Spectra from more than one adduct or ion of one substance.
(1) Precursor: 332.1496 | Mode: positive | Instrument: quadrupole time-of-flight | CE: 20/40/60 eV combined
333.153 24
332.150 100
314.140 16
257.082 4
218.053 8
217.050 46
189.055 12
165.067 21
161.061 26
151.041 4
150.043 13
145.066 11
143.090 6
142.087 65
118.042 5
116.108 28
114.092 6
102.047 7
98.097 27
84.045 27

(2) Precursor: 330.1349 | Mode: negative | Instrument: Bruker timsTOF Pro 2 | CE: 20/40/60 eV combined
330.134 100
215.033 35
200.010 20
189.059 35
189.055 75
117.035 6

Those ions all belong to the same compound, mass 331.1423 from 332.1496 as [M+H]+; 331.1422 from 330.1349 as [M-H]-.
{"formula": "C18H21NO5", "fragments": "from the [M-H]- precursor, 215.033 C12H7O4-, 200.010 C11H4O4-, 189.055 C11H9O3-, 117.035 C8H5O-", "name": "4-[2-(2,6-dimethylmorpholin-4-yl)-2-oxoethyl]-7-methoxy-2H-chromen-2-one", "smiles": "COc1ccc2c(CC(=O)N3CC(C)OC(C)C3)cc(=O)oc2c1"}
